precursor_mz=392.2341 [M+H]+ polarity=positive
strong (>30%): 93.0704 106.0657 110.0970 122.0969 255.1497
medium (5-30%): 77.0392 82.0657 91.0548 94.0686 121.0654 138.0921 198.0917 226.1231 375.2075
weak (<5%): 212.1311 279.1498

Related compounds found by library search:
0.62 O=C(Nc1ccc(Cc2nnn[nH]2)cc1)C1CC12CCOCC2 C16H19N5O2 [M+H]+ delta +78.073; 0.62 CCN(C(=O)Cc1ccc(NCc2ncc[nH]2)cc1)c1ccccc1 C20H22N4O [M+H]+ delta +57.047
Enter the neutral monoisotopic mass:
391.2260
Write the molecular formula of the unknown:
C24H29N3O2
What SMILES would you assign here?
CCN(C(=O)Cc1ccc(NC(=O)C2(N)CC3(CCC3)C2)cc1)c1ccccc1
Which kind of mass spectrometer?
Bruker timsTOF Pro 2
CE:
40 eV
CCS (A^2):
212.8
